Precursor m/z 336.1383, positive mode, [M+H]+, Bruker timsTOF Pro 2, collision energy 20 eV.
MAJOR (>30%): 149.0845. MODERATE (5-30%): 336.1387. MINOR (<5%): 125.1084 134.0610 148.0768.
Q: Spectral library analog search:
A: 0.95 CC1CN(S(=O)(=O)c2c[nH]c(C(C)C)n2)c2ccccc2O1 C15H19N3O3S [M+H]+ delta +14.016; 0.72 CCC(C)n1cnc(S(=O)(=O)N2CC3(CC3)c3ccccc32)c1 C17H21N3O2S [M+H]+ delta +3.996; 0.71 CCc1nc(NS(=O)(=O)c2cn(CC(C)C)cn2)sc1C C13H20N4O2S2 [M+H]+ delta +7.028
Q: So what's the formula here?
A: C16H21N3O3S
Q: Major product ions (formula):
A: 149.0845 C9H11NO+, 148.0768 C9H10NO+
Q: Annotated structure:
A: Cc1ccc2c(c1)OCCN2S(=O)(=O)c1cn(CC(C)C)cn1
